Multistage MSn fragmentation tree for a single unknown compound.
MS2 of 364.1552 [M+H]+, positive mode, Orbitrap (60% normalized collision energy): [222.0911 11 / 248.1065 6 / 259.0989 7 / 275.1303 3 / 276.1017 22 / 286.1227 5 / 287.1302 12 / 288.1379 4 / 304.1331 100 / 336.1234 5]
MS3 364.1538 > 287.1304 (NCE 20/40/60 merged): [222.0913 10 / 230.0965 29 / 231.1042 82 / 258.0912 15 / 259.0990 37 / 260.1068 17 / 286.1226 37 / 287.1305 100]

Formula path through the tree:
C22H22NO4+ -(C2H5O3)-> C20H17NO+
Which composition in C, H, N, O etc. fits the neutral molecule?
C22H21NO4
Compound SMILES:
c1ccc2c(-c3ccc4c(c3)CCCO4)c(C(O)C(=O)OC)c(C)nc2c1
